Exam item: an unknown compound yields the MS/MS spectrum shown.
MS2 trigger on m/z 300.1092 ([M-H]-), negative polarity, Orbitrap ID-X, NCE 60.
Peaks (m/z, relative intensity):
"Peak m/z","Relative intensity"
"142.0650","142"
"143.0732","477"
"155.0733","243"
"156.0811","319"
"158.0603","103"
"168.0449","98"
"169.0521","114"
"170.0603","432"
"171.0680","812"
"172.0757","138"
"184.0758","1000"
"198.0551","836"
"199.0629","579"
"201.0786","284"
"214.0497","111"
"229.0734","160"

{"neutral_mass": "301.1175", "formula": "C14H15N5O3", "groups": "ester, methoxy, benzene ring", "smiles": "COC(=O)C1=C(C)Nc2nnnn2C1c1cccc(OC)c1"}
